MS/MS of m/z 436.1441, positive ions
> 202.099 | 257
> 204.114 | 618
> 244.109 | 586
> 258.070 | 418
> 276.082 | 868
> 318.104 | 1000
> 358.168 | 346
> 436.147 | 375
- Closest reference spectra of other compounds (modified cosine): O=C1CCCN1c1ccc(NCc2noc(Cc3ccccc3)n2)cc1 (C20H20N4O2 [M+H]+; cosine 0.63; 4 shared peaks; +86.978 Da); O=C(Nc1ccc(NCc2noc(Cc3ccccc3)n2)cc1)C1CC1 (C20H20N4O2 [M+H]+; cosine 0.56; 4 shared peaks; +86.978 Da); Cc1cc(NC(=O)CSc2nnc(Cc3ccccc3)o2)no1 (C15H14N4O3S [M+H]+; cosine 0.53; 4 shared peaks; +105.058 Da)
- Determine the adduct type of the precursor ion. [M+H]+
- Based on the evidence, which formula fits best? C22H21N5O3S
- Major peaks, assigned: 258.070 C13H12N3OS+
- Which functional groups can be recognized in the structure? amide, thioether, benzene ring, pyrazole
- What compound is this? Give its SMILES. Cc1c(NC(=O)CSc2nnc(Cc3ccccc3)o2)c(=O)n(-c2ccccc2)n1C
- Instrument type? Orbitrap ID-X
- Which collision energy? NCE 30%
